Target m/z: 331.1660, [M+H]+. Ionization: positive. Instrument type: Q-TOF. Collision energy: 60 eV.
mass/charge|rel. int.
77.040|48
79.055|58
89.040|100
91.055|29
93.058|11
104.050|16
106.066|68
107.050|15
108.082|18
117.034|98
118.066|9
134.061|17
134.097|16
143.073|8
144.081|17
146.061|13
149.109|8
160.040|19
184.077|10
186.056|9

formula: C18H22N2O4
smiles: CCNC(=O)c1ccc(C)c(NC(=O)C2CC=CCC2C(=O)O)c1
name: 6-{[5-(ethylcarbamoyl)-2-methylphenyl]carbamoyl}cyclohex-3-ene-1-carboxylic acid
